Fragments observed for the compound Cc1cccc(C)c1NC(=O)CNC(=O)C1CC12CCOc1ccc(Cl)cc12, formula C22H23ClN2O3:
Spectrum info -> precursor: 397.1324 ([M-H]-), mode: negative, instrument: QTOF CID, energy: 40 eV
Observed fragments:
mzs = { 120.0815, 130.0657, 159.0927, 175.0317, 177.1036, 191.0275, 193.0425, 203.0815, 219.0216 };
intensities = { 242, 33, 290, 42, 999, 90, 598, 26, 42 };
label = ["C8H10N-", "C9H8N-", "C10H11N2-", "C11H8Cl-", "C10H13N2O-", "C11H8ClO-", "C11H10ClO-", "C11H11N2O2-", "C12H8ClO2-"]
